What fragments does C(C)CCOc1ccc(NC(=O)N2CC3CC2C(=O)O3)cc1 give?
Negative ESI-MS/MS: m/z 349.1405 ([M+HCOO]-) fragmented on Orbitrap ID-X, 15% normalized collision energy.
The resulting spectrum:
moz = { 44.9977, 112.0400, 192.1024, 218.1183, 303.1351, 321.1452 };
intensity = { 0.18, 0.53, 0.06, 0.09, 1.00, 0.08 };
label = ["CHO2-", "C5H6NO2-", "C11H14NO2-", "C13H16NO2-", "C16H19N2O4-", ""]
